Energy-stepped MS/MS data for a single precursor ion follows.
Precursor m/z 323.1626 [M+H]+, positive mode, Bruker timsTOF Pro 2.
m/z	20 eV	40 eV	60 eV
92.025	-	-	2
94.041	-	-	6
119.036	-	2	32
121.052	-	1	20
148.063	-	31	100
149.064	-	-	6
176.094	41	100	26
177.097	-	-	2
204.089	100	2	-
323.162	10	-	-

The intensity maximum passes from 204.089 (C9H10N5O+) at low energy to 148.063 (C6H6N5+) at high energy.
- Which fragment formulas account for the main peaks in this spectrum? 204.089 C9H10N5O+; 176.094 C8H10N5+; 148.063 C6H6N5+; 121.052 C5H5N4+; 119.036 C5H3N4+
- Which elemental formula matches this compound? C17H18N6O
- Best-matching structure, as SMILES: C1CN(C(=O)CNc2ncnc3c2ncn3CC)c2ccccc21
